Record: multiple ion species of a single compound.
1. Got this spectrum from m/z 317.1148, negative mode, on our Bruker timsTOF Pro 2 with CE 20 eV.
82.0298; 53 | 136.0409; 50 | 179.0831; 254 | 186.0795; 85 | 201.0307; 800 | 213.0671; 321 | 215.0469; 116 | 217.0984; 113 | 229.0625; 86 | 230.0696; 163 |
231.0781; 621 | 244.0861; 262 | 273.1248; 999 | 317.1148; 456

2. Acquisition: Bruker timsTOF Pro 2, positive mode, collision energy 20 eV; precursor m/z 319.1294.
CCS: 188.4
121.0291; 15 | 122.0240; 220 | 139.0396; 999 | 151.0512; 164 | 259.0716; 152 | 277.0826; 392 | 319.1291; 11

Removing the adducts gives 318.1221 from 317.1148 as [M-H]-; 318.1221 from 319.1294 as [M+H]+.
Chemical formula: C16H18N2O5
What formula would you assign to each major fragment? from the [M-H]- precursor, 273.1248 C15H17N2O3-; 244.0861 C13H12N2O3-; 231.0781 C12H11N2O3-; 213.0671 C12H9N2O2-; 179.0831 C9H11N2O2-
Elucidated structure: Cc1oc(CNC(=O)c2ccc(OC(C)C)nc2)cc1C(=O)O
